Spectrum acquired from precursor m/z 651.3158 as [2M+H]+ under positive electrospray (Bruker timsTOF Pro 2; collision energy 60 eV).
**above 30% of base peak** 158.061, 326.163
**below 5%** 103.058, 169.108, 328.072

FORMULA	C17H19N5O2
PRECURSOR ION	C34H39N10O4+
GROUPS	tertiary amine; benzene ring; pyridine; piperidine
SMILES	O=c1nc(C2CCCN(Cc3cc4ccccc4[nH]c3=O)C2)[nH][nH]1
